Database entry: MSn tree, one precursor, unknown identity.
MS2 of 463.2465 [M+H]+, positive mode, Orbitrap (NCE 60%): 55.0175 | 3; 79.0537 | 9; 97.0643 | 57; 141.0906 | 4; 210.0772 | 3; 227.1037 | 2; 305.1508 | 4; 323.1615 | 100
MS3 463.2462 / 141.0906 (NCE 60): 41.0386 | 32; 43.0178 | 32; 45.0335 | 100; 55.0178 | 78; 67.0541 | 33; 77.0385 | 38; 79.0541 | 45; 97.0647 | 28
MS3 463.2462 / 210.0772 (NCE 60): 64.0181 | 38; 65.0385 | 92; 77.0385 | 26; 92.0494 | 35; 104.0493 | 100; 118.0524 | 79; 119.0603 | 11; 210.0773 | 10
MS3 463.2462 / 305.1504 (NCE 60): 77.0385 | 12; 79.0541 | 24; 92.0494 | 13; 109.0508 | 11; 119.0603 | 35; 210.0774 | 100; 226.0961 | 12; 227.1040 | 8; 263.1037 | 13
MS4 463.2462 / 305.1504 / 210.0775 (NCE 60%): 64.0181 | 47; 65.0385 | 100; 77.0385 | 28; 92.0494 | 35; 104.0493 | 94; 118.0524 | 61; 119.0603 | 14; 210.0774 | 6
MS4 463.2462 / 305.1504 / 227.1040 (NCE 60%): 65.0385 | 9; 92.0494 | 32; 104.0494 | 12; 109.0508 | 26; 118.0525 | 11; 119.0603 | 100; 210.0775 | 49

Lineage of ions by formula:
C25H31N6O3+, minus C17H18N6O gives C8H13O2+
C25H31N6O3+, minus C14H23NO3 gives C11H8N5+
C25H31N6O3+, minus C8H14O3 gives C17H17N6+, minus C6H9N gives C11H8N5+
Top-ranked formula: C25H30N6O3
Top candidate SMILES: Nc1ccc(-c2nc(N3CC4CCC(C3)O4)c3cnn(C4CCC5(CC4)OCCO5)c3n2)cc1
